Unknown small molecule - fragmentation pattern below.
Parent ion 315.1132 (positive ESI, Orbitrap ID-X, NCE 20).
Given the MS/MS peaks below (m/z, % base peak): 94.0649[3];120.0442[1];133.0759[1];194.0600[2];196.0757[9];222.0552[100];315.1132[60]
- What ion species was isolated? [M+H]+
- neutral_monoisotopic_mass: 314.1055
- Formula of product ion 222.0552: C14H8NO2+
- Neutral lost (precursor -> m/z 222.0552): C6H7N
- Formula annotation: C20H14N2O2
- RDB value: 15
- Predicted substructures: amide; benzene ring
- Structure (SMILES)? o1nc2ccc(C(=O)Nc3ccccc3)cc2c1-c1ccccc1
- Common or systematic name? N,3-diphenyl-2,1-benzoxazole-5-carboxamide
